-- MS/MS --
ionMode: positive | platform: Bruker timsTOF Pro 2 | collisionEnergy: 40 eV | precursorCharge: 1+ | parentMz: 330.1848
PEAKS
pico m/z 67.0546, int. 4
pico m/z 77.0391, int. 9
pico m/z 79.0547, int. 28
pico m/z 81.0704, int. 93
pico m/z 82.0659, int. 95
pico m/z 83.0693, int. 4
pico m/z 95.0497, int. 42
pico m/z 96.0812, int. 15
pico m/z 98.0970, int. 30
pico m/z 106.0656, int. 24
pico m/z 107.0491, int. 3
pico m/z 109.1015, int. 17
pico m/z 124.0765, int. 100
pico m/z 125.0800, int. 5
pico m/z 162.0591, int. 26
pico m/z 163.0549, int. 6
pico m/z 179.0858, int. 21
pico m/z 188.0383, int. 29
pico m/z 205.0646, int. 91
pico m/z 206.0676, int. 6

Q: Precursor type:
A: [M+H]+
Q: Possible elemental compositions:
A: C15H27N3O3S (+0.6 ppm), C15H25ClFN5 (-2.2 ppm), C12H28FN3O4S (-2.8 ppm); 31 CHNOPSFCl formulas within 10 ppm
Q: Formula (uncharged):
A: C15H27N3O3S
Q: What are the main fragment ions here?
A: 188.0383 C7H10NO3S+, 162.0591 C6H12NO2S+, 124.0765 C7H10NO+, 98.0970 C6H12N+, 95.0497 C6H7O+, 82.0659 C5H8N+, 81.0704 C6H9+, 79.0547 C6H7+
Q: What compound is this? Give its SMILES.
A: NS(=O)(=O)CC1CCN(C(=O)NCC2(C3CC3)CCC2)CC1
